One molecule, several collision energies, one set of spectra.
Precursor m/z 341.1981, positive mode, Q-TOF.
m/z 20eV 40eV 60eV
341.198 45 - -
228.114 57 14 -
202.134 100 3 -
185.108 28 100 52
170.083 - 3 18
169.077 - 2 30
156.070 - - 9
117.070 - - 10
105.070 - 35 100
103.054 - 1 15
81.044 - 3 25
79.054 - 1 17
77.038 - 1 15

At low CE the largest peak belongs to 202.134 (C12H16N3+); by high CE, 105.070 (C8H9+) is largest.
{"adduct": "[M+H]+", "fragments": "228.114 C13H14N3O+; 202.134 C12H16N3+; 185.108 C12H13N2+; 170.083 C11H10N2+; 169.077 C11H9N2+; 105.070 C8H9+; 103.054 C8H7+; 81.044 C4H5N2+", "formula": "C19H24N4O2", "smiles": "O=C(NCc1nccn1CCc1ccccc1)NC1CC2CCC1O2"}
